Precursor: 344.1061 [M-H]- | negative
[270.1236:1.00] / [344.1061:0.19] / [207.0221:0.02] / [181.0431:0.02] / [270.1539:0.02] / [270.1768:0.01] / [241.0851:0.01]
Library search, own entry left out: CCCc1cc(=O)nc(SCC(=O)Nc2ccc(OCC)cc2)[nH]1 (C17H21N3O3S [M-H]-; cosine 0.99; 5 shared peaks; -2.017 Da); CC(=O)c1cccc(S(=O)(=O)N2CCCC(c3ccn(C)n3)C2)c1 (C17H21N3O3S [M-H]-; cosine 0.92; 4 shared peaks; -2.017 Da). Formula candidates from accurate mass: C10H16FN9O2S (+0.6 ppm), C9H18ClF2N7O3 (+1.8 ppm), C14H23ClF3NOS (-2.1 ppm), C17H19N3O3S (-3.9 ppm); 37 CHNOPSFCl formulas within 5 ppm. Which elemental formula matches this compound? C17H19N3O3S. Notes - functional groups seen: amide, thioether, benzene ring, pyrimidine. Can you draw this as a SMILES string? CCOc1ccc(NC(=O)CSc2nc(=O)c3c([nH]2)CCC3)cc1. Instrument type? Orbitrap ID-X. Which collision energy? NCE 20.
